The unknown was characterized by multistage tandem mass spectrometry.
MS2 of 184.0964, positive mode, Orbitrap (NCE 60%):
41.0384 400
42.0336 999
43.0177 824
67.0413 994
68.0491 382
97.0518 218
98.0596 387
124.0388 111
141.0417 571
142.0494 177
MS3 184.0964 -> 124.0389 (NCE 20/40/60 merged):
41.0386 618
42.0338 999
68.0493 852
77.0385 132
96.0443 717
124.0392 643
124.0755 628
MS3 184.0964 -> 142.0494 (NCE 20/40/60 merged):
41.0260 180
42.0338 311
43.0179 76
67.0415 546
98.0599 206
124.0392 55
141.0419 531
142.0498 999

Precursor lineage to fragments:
C9H14NO3+ -(C3H8O)-> C6H6NO2+
C9H14NO3+ -(C3H6)-> C6H8NO3+
1. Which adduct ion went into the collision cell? [M+H]+
2. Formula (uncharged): C9H13NO3
3. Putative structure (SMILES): Cc1nc(CC(C)C)oc1C(=O)O
4. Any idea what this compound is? 4-methyl-2-(2-methylpropyl)-1,3-oxazole-5-carboxylic acid
